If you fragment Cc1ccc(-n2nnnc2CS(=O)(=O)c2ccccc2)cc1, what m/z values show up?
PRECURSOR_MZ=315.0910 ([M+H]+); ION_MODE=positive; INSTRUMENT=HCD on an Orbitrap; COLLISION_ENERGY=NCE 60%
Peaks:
145.0757 (100), 146.0835 (82), 131.0726 (61), 131.0601 (48), 118.0648 (13), 91.0539 (12), 125.0052 (8), 119.0600 (4), 104.0491 (4), 78.0460 (4), 109.0644 (4), 105.0570 (3), 97.0102 (3), 173.0820 (3)
